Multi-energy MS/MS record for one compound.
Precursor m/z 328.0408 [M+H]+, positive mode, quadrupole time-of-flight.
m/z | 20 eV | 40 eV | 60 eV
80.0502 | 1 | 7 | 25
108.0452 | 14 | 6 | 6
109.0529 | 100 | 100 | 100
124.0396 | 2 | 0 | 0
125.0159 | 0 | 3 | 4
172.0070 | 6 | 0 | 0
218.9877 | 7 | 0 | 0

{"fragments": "109.0529 C6H7NO+, 108.0452 C6H6NO+, 80.0502 C5H6N+", "formula": "C14H14ClNO4S", "name": "5-chloro-N-(2-hydroxyphenyl)-2-methoxy-4-methylbenzene-1-sulfonamide", "smiles": "COc1cc(C)c(Cl)cc1S(=O)(=O)Nc1ccccc1O"}
